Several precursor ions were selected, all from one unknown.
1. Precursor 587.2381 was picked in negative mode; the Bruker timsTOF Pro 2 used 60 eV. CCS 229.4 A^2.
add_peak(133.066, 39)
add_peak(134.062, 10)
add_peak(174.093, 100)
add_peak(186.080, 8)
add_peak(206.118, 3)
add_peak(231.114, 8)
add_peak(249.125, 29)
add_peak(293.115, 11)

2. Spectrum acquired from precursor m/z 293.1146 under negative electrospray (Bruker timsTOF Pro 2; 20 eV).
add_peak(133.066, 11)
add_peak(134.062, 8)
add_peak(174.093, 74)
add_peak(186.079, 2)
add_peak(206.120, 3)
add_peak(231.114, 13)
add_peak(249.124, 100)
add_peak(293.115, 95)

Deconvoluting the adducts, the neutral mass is 294.1227 from 587.2381 as [2M-H]-; 294.1219 from 293.1146 as [M-H]-.
1. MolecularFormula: C14H18N2O5
2. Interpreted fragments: from the [2M-H]- precursor, 293.115 C14H17N2O5-, 249.125 C13H17N2O3-, 186.080 C11H10N2O-, 174.093 C11H12NO-, 134.062 C8H8NO-
3. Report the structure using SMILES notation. COCC(C)(NC(=O)c1ccc(C)c(C(=O)O)c1)C(N)=O
4. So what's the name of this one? 5-[(1-carbamoyl-2-methoxy-1-methylethyl)carbamoyl]-2-methylbenzoic acid
